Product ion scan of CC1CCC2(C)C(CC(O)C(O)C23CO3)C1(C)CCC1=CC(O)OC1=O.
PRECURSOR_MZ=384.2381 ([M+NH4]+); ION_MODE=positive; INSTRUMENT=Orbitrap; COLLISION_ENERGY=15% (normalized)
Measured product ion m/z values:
[255.1743, 17]; [267.1742, 14]; [283.1696, 12]; [285.1851, 34]; [295.1695, 20]; [301.1801, 36]; [303.1957, 32]; [313.1802, 87]; [319.1907, 100]; [331.1904, 100]; [349.2009, 49]; [384.2385, 27]
